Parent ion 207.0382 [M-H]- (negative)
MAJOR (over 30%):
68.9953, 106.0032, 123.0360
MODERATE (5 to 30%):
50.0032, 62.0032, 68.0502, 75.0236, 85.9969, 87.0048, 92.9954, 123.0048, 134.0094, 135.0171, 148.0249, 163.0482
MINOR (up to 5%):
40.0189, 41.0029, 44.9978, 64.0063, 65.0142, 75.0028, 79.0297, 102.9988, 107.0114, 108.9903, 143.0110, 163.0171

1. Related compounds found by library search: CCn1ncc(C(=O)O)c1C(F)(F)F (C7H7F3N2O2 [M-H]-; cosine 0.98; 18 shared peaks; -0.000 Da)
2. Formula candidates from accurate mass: C5H12N4OS2 (+1.1 ppm), C7H7F3N2O2 (-2.3 ppm), C10H6F2N2O (+3.2 ppm), C8H11F2O2P (-4.8 ppm); 5 CHNOPSFCl formulas within 5 ppm
3. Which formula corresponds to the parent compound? C7H7F3N2O2
4. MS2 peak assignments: 163.0482 C6H6F3N2-; 135.0171 C4H2F3N2-; 134.0094 C4HF3N2-; 123.0360 C6H4FN2-; 68.9953 CF3-
5. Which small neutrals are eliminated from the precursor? CO2 (carbon dioxide) to 163.0482
6. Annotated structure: C(C)n1cc(C(=O)O)c(C(F)(F)F)n1
7. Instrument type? Orbitrap ID-X
8. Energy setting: 60% (normalized)
